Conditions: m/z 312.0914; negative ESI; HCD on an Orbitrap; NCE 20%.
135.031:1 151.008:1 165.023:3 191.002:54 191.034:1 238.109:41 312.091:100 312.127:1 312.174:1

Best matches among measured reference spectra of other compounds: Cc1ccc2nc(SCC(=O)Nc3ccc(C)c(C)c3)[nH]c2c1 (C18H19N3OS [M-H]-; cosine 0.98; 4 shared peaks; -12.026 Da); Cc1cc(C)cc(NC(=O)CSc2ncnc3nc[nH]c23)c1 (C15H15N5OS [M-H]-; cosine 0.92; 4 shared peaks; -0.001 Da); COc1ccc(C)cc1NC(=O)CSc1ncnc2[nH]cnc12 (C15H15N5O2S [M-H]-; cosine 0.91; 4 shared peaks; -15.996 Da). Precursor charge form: [M-H]-. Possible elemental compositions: C8H17F5N3O2P (+2.6 ppm), C15H15N5OS (-3.4 ppm), C8H20N5O4PS (+4.2 ppm); 23 CHNOPSFCl formulas within 5 ppm. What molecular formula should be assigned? C15H15N5OS. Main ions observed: 191.002 C7H3N4OS-. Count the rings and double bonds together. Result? 11. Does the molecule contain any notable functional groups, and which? amide; thioether; benzene ring; imidazole; pyrimidine. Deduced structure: [nH]1cnc2ncnc(SCC(=O)Nc3c(C)cccc3C)c12.
